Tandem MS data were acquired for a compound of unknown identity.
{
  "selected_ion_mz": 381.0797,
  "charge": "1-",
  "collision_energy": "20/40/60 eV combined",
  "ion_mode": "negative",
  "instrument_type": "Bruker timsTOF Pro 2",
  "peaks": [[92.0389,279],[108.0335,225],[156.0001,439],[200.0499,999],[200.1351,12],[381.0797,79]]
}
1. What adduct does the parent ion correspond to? [M-H]-
2. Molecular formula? C16H19ClN4O3S
3. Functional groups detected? sulfonamide; urea; benzene ring; pyridine; aryl chloride
4. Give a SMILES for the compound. CC(NC(=O)Nc1ccc(S(=O)(=O)N(C)C)cn1)c1cccc(Cl)c1
5. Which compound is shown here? 1-[1-(3-chlorophenyl)ethyl]-3-[5-(dimethylsulfamoyl)pyridin-2-yl]urea
